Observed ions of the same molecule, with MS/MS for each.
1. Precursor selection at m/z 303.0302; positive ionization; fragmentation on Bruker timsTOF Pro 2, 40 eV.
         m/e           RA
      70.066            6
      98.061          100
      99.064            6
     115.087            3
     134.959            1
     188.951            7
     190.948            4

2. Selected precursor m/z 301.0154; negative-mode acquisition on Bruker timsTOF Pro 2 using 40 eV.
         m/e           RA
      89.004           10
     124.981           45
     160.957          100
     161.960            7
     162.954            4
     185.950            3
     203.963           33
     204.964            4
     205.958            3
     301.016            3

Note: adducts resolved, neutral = 302.0229 from 303.0302 as [M+H]+, 302.0227 from 301.0154 as [M-H]-.
What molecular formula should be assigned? C12H12Cl2N2O3
What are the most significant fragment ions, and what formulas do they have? from the [M-H]- precursor, 203.963 C7H4Cl2NO2-; 160.957 C6H3Cl2O-; 124.981 C6H2ClO-; 89.004 C6HO-
Write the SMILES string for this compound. O=C1CC(NC(=O)c2cc(Cl)cc(Cl)c2O)CN1C
